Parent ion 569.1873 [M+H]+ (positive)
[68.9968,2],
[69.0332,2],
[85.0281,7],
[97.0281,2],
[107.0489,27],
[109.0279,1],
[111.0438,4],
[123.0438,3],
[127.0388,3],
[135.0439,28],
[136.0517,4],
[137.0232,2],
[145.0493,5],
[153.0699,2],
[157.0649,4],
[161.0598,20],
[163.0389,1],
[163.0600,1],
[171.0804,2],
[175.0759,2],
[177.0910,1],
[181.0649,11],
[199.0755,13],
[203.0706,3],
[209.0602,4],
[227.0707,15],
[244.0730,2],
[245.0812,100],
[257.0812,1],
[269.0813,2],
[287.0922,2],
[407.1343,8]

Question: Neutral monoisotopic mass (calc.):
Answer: 568.1792
Question: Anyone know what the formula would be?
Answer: C26H32O14
Question: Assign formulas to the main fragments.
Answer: 407.1343 C20H23O9+; 245.0812 C14H13O4+; 227.0707 C14H11O3+; 199.0755 C13H11O2+; 181.0649 C13H9O+; 161.0598 C10H9O2+; 135.0439 C8H7O2+; 107.0489 C7H7O+
Question: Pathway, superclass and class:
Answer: Shikimates and Phenylpropanoids; Stilbenoids; Monomeric stilbenes
Question: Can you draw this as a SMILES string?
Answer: OCC1OC(Oc2cc(O)cc(C=Cc3ccc(OC4OC(CO)C(O)C(O)C4O)cc3O)c2)C(O)C(O)C1O
Question: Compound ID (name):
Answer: Mulberroside A
Question: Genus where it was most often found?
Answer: Morus
Question: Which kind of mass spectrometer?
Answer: Orbitrap ID-X
Question: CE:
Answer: NCE 15/20/60 merged
